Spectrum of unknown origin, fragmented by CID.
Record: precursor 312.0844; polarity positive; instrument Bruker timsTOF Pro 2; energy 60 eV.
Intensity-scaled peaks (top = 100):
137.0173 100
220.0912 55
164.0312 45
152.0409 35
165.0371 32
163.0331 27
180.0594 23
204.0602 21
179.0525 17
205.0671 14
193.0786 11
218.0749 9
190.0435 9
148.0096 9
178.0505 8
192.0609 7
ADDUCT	[M+H]+
NEUTRAL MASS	311.0762
PRECURSOR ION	C13H18N3O2S2+
FRAGMENTS	220.0912 C11H14N3S+; 218.0749 C11H12N3S+; 204.0602 C10H10N3S+; 190.0435 C9H8N3S+; 180.0594 C8H10N3S+; 163.0331 C8H7N2S+; 148.0096 C7H4N2S+; 137.0173 C6H5N2S+
FORMULA	C13H17N3O2S2
RDBE	7
GROUPS	aniline nitrogen, thiophene, pyrimidine
SMILES	CCc1cc2c(NCC3CCS(=O)(=O)C3)ncnc2s1
NAME	3-[({6-ethylthieno[2,3-d]pyrimidin-4-yl}amino)methyl]-1lambda6-thiolane-1,1-dione
